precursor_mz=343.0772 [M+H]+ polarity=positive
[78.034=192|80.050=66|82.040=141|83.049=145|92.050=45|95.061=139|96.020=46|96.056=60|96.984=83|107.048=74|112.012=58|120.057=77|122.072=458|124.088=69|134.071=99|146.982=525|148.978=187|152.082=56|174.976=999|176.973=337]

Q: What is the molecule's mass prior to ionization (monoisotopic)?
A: 342.0695
Q: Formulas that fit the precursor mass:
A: C14H13ClF2N4O2 (+1.2 ppm), C9H19ClF3N2O4P (-7.0 ppm), C8H18Cl2F2N4O4 (+7.6 ppm), C19H15FO3S (-7.8 ppm), C16H16ClFO5 (+8.5 ppm); 113 CHNOPSFCl formulas within 10 ppm
Q: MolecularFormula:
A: C14H13ClF2N4O2
Q: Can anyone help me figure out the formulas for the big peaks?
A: 174.976 C7H2ClF2O+; 146.982 C6H2ClF2+; 134.071 C7H8N3+; 112.012 C6H2F2+; 83.049 C5H7O+; 82.040 C3H4N3+; 80.050 C5H6N+; 78.034 C5H4N+
Q: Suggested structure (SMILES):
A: O=C(NCC1CCOC1c1ncn[nH]1)c1c(F)ccc(F)c1Cl
Q: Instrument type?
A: Bruker timsTOF Pro 2
Q: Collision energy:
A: 60 eV
Q: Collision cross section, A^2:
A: 171.3
